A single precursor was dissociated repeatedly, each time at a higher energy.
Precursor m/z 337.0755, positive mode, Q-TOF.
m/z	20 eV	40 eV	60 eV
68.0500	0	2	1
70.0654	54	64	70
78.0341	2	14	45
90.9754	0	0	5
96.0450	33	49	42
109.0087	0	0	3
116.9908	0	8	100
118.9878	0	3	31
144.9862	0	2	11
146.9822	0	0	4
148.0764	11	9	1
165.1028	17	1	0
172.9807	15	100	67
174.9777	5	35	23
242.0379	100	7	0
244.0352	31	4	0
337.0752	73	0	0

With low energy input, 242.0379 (C11H10ClFNO2+) is the prominent product ion; with high energy input, 116.9908 (C5H3ClF+) is.
1. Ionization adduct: [M+H]+
2. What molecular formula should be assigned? C16H14ClFN2O3
3. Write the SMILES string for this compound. O=C(c1cc(F)cc(Cl)c1O)N1CCC(Oc2ccccn2)C1
